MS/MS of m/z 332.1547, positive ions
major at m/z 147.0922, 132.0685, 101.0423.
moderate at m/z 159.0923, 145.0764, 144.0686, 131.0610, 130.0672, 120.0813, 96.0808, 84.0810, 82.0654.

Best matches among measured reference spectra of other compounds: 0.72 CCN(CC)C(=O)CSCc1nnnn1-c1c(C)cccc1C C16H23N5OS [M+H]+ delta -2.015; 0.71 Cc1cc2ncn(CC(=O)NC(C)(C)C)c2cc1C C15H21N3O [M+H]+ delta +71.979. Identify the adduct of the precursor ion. [M+H]+. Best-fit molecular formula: C16H21N5OS. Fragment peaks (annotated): 130.0672 C6H12NS+, 101.0423 C5H9S+, 96.0808 C6H10N+, 84.0810 C5H10N+, 82.0654 C5H8N+. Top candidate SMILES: Cc1cccc(C)c1-n1nnnc1CSC1CCCCNC1=O. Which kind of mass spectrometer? Bruker timsTOF Pro 2. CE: 60 eV. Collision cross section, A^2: 176.1.
